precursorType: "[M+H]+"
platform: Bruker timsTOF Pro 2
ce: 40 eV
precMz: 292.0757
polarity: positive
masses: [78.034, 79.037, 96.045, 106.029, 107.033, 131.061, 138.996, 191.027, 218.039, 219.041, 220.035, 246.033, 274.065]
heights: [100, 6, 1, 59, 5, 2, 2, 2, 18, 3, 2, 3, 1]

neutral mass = 291.0678
precursor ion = C13H14N3O3S+
fragments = 218.039 C10H8N3OS+, 106.029 C6H4NO+, 78.034 C5H4N+
neutral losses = C3H6O2 (C3H6O2 (methyl acetate or propionic acid)) to 218.039
formula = C13H13N3O3S
rdbe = 9
groups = ester; amide; pyridine; thiazole
smiles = O=C(Cc1csc(NC(=O)c2ccccn2)n1)OCC
